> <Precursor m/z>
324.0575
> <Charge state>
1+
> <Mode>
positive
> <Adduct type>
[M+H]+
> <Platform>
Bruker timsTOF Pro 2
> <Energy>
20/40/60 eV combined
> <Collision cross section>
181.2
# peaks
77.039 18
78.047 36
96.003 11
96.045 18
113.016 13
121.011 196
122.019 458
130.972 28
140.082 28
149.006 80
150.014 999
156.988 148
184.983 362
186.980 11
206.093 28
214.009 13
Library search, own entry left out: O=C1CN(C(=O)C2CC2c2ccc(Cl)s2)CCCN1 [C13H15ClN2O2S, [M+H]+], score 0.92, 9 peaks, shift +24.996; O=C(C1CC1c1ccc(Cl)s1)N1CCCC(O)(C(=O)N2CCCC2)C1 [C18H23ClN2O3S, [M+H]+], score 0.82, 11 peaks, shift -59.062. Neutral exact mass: 323.0495. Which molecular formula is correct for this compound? C14H14ClN3O2S. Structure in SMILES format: O=C(NCc1nc(C2CC2)no1)C1CC1c1ccc(Cl)s1.
